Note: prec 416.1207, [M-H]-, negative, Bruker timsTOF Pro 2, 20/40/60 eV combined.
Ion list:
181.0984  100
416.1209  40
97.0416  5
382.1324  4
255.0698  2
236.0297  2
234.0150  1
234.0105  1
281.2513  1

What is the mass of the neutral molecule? 417.1278
What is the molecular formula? C21H24ClN3O2S
Ion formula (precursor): C21H23ClN3O2S-
Which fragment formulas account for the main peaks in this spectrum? 181.0984 C9H13N2O2-, 97.0416 C4H5N2O-
Structural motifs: urea, benzene ring, thiazole, aryl chloride, alkyne
Best-matching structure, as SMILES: C#CCN(CC1CCCO1)C(=O)NC(C)c1sc(-c2ccc(Cl)cc2)nc1C
